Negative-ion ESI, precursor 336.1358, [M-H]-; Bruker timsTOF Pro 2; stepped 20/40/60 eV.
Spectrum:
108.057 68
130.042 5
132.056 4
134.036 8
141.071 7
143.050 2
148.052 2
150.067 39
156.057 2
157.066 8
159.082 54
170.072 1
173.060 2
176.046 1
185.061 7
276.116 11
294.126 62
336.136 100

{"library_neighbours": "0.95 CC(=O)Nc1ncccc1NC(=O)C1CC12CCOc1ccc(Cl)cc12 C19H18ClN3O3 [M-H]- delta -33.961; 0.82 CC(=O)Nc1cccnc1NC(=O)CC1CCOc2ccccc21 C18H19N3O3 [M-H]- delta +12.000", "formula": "C19H19N3O3", "precursor_ion": "C19H18N3O3-", "fragments": "294.126 C17H16N3O2-; 159.082 C11H11O-; 108.057 C5H6N3-", "groups": "amide; benzene ring; pyridine", "smiles": "CC(=O)Nc1cccnc1NC(=O)C1CC12CCOc1ccccc12"}
